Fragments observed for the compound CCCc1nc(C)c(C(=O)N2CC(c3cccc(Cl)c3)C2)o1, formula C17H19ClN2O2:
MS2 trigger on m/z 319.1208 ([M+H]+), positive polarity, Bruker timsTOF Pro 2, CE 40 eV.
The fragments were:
Strong, above 30% of base peak:
124.076 [C7H10NO+], 152.071 [C8H10NO2+], 181.098 [C9H13N2O2+]
Medium, 5-30%:
70.066 [C4H8N+], 82.030 [C4H4NO+], 96.081 [C6H10N+], 125.016 [C7H6Cl+], 319.121 [C17H20ClN2O2+]
Weak, below 5%:
71.050, 84.045 [C4H6NO+], 126.092 [C7H12NO+], 153.103 [C8H13N2O+]
CCS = 184.7
